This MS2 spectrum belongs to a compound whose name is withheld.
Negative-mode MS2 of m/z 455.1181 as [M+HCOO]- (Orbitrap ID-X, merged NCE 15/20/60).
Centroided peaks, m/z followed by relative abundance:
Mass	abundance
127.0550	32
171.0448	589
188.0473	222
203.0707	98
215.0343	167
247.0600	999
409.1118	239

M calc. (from [M+HCOO]-): 455.1181 - 44.9982 = 410.1199 Da
Formula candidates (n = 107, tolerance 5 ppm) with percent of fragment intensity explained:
C20H23FO6S -0.1 ppm, 100%
C16H14N10O4 -0.1 ppm, 100%
C19H22O10 -3.4 ppm, 100%
Tied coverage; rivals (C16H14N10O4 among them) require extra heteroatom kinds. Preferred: C19H22O10, -3.4 ppm, RDBE 9.
Fragment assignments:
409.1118 C19H21O10-, loss of formic acid from the adduct (CH2O2)
247.0600 C13H11O5-, loss of C7H12O7
215.0343 C12H7O4-, loss of C8H16O8
203.0707 C12H11O3-, loss of C8H12O9
188.0473 C11H8O3-, loss of C9H15O9
171.0448 C11H7O2-, loss of C9H16O10
Rough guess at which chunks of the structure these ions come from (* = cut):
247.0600 *Oc1cc(O)cc(C)c1-c1cc(OC)cc(=O)o1
203.0707 *c1cc(-c2c(*)cc(O)cc2C)oc(=O)c1
What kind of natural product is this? Polyketides; Cyclic polyketides; 2-pyrone derivatives
In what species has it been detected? Aloe arborescens, Aloe vera, Aloe nyeriensis and others
Compound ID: Aloenin; molecular formula C19H22O10; SMILES COc1cc(-c2c(C)cc(O)cc2OC2OC(CO)C(O)C(O)C2O)oc(=O)c1
